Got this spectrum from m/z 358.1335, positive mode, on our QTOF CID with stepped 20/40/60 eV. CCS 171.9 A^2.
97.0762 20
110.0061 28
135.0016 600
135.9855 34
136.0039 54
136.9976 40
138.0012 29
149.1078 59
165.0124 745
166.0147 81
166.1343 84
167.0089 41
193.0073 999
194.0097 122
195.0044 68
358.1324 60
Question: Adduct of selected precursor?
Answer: [M+H]+
Question: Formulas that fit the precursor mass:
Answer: C17H19N5O2S (+0.8 ppm), C11H21ClF5N3O2 (+5.5 ppm), C10H19F3N7O2P (-7.8 ppm); 75 CHNOPSFCl formulas within 10 ppm
Question: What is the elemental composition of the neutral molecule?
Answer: C17H19N5O2S
Question: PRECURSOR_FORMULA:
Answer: C17H20N5O2S+
Question: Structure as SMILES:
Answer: C(C(=O)N1CCCC1c1c(C)n[nH]c1C)n1cnc2sccc2c1=O
